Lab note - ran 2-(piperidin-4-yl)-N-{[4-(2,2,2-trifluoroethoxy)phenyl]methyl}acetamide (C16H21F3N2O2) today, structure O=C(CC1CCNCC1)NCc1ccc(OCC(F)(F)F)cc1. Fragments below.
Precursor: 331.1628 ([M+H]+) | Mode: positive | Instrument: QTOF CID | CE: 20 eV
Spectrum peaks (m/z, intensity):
above 30% of base peak: m/z 126.0916 [C7H12NO+]; 331.1642 [C16H22F3N2O2+]
5-30%: m/z 189.0534 [C9H8F3O+]
below 5%: m/z 82.0655 [C5H8N+]; 83.0492 [C5H7O+]; 141.1000
